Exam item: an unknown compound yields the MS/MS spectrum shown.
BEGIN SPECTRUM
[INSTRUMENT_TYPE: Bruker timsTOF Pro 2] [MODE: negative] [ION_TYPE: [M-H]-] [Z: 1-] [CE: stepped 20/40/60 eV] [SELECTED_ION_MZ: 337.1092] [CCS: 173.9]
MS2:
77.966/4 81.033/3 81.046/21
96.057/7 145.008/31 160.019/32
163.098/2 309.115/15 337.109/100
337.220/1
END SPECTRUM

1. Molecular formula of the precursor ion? C13H17N6O3S-
2. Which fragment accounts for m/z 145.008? C4H5N2O2S-
3. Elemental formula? C13H18N6O3S
4. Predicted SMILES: Cn1nccc1N1CCCC(NS(=O)(=O)c2ccnn2C)C1=O
